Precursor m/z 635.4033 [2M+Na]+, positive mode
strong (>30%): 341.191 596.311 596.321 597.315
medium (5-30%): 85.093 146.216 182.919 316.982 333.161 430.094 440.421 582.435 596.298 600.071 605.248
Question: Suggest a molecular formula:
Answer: C16H26N4O2
Question: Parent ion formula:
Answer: C32H52N8NaO4+
Question: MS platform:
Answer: Bruker timsTOF Pro 2
Question: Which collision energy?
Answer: 20 eV
Question: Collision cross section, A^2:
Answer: 239.6
